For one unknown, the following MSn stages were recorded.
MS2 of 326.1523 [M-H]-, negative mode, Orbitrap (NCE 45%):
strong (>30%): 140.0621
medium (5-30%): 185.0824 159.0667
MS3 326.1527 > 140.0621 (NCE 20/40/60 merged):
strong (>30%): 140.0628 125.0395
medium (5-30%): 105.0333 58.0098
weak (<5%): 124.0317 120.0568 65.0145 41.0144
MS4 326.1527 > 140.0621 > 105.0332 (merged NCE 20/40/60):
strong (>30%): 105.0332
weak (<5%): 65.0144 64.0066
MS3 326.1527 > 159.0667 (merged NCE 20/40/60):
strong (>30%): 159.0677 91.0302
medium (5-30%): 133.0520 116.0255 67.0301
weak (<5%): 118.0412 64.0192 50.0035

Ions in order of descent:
C16H17FN7- -(C10H10N4)-> C6H7FN3- -(CH4F)-> C5H3N3-
C16H17FN7- -(C8H10FN3)-> C8H7N4-
Formula: C16H18FN7
Smiles: CCc1ncnc(N2CCN(c3ncnc4cc[nH]c34)CC2)c1F
